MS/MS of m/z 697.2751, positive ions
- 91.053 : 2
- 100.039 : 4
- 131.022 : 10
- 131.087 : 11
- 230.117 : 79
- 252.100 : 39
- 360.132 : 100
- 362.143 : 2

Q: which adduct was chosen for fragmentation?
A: [2M+Na]+
Q: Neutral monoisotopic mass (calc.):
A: 337.1426
Q: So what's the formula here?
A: C19H19N3O3
Q: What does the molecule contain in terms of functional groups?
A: amide; benzene ring; pyrrolidine; furan
Q: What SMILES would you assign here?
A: O=C(CCc1nc(-c2ccoc2)no1)N1CCC(c2ccccc2)C1
Q: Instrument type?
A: Bruker timsTOF Pro 2
Q: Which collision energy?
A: 60 eV
Q: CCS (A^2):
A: 256.5
